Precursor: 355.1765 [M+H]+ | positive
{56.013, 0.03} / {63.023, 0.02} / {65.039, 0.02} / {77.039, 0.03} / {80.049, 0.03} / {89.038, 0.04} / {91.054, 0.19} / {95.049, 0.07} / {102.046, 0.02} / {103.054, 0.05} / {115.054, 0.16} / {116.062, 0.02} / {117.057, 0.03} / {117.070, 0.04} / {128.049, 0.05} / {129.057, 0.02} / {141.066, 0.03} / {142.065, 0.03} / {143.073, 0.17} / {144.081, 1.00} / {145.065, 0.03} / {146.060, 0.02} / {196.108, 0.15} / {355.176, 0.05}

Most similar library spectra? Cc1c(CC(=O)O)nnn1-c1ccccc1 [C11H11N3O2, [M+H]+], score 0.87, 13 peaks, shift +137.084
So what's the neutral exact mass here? 354.1692
Molecular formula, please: C19H22N4O3
Assigned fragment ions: 144.081 C10H10N+; 143.073 C10H9N+; 115.054 C9H7+
What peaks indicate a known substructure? 77.039 = phenyl
Top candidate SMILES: C(C)c1nnc(C2CC(O)CN2C(=O)Cn2cc(C)c3ccccc32)o1
Instrument: Orbitrap ID-X, MSn scans merged into one pseudo-MS2
Which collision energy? NCE 20/30/40/60 merged
